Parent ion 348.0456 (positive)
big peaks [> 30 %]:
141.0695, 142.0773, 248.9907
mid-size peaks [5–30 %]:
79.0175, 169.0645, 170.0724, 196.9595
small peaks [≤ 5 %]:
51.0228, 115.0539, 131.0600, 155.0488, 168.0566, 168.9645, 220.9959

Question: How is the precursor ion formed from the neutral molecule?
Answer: [M+H]+
Question: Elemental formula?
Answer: C14H14BrN5O
Question: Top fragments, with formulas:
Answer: 248.9907 C12H10BrO+; 142.0773 C11H10+; 141.0695 C11H9+
Question: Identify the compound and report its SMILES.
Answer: Cc1cc(-c2ccc(CNc3nnnn3C)o2)ccc1Br
Question: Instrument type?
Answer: Orbitrap ID-X
Question: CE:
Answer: NCE 60%
